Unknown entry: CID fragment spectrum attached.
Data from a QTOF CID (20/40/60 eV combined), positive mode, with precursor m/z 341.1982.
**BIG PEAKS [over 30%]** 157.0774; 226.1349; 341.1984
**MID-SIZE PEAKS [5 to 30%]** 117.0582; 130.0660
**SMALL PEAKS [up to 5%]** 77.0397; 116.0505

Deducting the [M+H]+ adduct from the precursor gives 341.1982 - 1.0073 = 340.1909 Da.
36 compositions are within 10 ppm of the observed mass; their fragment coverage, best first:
C19H24N4O2 +2.9 ppm, 99%
C12H21FN10O +7.5 ppm, 99%
C10H26FN8O2P +2.6 ppm, 92%
C9H22F2N10O2 +4.1 ppm, 91%
Rather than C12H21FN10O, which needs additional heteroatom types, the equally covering C19H24N4O2 is selected (+2.9 ppm, RDBE 10).
MS2 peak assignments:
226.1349 C14H16N3+, loss of C5H9NO2
157.0774 C10H9N2+, loss of C9H16N2O2
130.0660 C9H8N+, loss of C10H17N3O2
117.0582 C8H7N+, loss of C11H18N3O2
116.0505 C8H6N+, loss of C11H19N3O2
Suggested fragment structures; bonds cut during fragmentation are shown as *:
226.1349 *C1CCCN1Cc1ccn(-c2ccccc2)n1
157.0774 *Cc1ccn(-c2ccccc2)n1
Solution: 4-{1-[(1-phenyl-1H-pyrazol-3-yl)methyl]pyrrolidine-2-carbonyl}morpholine (C19H24N4O2), SMILES C1CCN(Cc2ccn(-c3ccccc3)n2)C1C(=O)N1CCOCC1.
